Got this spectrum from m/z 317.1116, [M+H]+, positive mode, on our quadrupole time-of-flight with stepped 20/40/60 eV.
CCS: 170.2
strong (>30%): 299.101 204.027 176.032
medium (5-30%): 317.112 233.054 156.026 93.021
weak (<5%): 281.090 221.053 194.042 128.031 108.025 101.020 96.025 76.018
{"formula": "C14H15F3N2O3", "smiles": "O=C(c1ccc(OCC(F)(F)F)cn1)N1CC(O)C2(CC2)C1", "name": "5-[5-(2,2,2-trifluoroethoxy)pyridine-2-carbonyl]-5-azaspiro[2.4]heptan-7-ol"}
